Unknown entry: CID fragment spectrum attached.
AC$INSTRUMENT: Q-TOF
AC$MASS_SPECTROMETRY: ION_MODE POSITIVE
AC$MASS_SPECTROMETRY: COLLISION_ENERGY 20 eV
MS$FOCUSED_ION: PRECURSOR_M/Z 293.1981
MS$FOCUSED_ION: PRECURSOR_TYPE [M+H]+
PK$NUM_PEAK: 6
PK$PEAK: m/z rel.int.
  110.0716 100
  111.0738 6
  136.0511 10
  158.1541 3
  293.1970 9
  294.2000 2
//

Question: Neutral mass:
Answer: 292.1899
Question: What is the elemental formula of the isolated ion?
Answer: C15H25N4O2+
Question: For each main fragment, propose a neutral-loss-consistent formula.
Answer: 158.1541 C9H20NO+, 136.0511 C6H6N3O+, 110.0716 C5H8N3+
Question: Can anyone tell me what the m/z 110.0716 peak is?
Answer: C5H8N3+
Question: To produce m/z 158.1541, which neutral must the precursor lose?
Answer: C6H5N3O
Question: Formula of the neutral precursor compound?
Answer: C15H24N4O2
Question: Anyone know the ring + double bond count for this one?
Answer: 6
Question: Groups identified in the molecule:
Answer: urea; pyrimidine
Question: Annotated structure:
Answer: O=C(NCC1CCOC1C(C)(C)C)Nc1ccnc(C)n1
